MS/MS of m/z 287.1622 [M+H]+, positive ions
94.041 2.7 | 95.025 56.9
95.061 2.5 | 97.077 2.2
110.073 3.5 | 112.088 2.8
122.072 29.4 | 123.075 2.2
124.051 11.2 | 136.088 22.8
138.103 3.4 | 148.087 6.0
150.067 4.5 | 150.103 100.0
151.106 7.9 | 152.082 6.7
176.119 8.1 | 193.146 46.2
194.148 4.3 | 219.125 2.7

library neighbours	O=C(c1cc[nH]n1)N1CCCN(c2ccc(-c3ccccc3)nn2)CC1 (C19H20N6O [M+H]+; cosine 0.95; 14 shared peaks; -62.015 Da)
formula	C14H18N6O
smiles	c1cc(C)nnc1N1CCCN(C(=O)c2cnc[nH]2)CC1
instrument	Bruker timsTOF Pro 2
collision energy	40 eV
ccs	162.2
